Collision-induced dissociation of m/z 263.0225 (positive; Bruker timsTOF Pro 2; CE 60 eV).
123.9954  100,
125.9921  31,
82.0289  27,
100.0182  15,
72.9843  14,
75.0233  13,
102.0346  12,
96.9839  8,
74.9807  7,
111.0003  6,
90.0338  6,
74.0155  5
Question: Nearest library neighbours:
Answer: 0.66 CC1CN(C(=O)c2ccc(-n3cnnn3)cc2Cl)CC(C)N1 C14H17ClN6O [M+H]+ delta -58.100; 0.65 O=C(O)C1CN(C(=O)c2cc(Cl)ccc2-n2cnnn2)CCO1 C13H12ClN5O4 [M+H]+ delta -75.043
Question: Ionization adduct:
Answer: [M+H-H2O]+
Question: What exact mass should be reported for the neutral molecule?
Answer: 280.0251
Question: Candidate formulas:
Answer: C13H4F4N2O (-0.7 ppm), C12H9ClN2O4 (+2.5 ppm), C9H16Cl2F2OS (-3.2 ppm), C11H9F4O2P (-6.6 ppm); 60 CHNOPSFCl formulas within 10 ppm
Question: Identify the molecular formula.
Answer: C12H9ClN2O4
Question: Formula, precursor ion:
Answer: C12H8ClN2O3+
Question: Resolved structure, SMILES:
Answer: Cc1cc(C(=O)Nc2ccc(Cl)c(C(=O)O)c2)on1
